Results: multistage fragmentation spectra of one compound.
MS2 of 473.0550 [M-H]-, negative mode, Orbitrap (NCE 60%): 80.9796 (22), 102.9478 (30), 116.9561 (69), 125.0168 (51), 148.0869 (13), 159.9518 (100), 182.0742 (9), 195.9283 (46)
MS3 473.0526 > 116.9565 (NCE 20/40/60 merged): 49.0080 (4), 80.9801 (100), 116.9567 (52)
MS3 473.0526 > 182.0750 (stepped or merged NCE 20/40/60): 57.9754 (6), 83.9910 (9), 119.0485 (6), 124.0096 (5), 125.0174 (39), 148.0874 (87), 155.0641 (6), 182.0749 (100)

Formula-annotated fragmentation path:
C18H22ClN4O3S3- -(C14H20N4O3S2)-> C4H2ClS-
C18H22ClN4O3S3- -(C10H10ClNO3S2)-> C8H12N3S-
1. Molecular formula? C18H23ClN4O3S3
2. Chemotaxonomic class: Organoheterocyclic compounds > Piperidines > Piperidinecarboxylic acids and derivatives
3. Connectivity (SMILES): CCN1CCc2nc(NC(=O)C3CCN(S(=O)(=O)c4ccc(Cl)s4)CC3)sc2C1
